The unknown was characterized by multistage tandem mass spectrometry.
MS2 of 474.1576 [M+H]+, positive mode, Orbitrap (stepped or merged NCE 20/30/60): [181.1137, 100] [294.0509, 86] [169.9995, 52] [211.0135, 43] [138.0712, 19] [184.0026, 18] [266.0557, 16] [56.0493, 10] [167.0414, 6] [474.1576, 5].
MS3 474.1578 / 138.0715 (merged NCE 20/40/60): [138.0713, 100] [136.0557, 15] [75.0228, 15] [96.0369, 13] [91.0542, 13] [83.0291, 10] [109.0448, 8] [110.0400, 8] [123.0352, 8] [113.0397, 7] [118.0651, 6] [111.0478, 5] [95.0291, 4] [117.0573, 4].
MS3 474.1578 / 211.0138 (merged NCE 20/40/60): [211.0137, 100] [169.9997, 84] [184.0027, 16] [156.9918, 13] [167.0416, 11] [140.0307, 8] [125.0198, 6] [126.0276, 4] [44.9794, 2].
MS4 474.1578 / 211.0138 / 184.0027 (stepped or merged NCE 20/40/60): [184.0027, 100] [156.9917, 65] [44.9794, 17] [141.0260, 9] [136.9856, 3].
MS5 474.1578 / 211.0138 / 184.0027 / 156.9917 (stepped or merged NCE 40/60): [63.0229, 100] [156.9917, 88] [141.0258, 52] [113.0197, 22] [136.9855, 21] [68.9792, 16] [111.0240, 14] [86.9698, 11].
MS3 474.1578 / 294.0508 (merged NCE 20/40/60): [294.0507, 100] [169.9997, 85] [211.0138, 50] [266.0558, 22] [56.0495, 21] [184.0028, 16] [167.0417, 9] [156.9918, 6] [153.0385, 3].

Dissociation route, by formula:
C23H23F3N5OS+, minus C15H14F2N4OS gives C8H9FN+
C23H23F3N5OS+, minus C10H13FN2 gives C13H10F2N3OS+
{"formula": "C23H22F3N5OS", "smiles": "CCc1nc2sc(C(c3ccc(F)c(F)c3)N3CCN(c4ccc(F)cc4)CC3)c(O)n2n1"}
